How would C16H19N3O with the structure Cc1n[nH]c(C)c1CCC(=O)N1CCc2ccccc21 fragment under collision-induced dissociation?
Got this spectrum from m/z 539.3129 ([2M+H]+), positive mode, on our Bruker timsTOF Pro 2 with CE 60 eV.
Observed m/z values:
Large: m/z 109.076
Medium: m/z 120.080, 151.087
Small: m/z 162.094, 270.159
CCS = 231.3
